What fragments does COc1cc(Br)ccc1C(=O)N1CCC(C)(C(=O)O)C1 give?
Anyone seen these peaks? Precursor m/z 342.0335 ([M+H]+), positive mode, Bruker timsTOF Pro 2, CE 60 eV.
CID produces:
30-100%: 212.9553 [C8H6BrO2+] 169.9370 [C6H3BrO+] 154.9499 [C6H4Br+]. 5-30%: 197.9311 [C7H3BrO2+] 78.0473 [C6H6+]. 0-5%: 182.9561 182.9450 [C7H4BrO+] 156.9647 [C6H6Br+] 141.9423 [C5H3Br+] 77.0388 [C6H5+] 75.0234 [C6H3+].
CCS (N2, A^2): 168.4
